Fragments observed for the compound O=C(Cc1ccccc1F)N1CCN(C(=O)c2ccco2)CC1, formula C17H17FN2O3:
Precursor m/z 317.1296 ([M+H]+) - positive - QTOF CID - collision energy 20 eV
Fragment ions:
95.013 3 C5H3O2+
109.045 9 C7H6F+
138.056 8
181.098 100
317.130 18 C17H18FN2O3+
CCS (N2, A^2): 172.4
